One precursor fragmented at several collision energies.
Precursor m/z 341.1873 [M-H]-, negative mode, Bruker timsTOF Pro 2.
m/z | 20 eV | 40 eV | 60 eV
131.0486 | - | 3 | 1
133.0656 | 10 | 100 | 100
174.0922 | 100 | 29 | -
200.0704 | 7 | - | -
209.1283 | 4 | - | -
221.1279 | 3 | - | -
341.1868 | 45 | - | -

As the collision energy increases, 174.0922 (C11H12NO-) gives way to 133.0656 (C9H9O-) as the dominant ion.
Q: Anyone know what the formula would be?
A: C20H26N2O3
Q: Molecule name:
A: 1-[(1S)-1-(3-methyl-1-benzofuran-2-yl)ethyl]-3-(octahydro-1-benzofuran-4-yl)urea
Q: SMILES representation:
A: Cc1c(C(C)NC(=O)NC2CCCC3OCCC23)oc2ccccc12
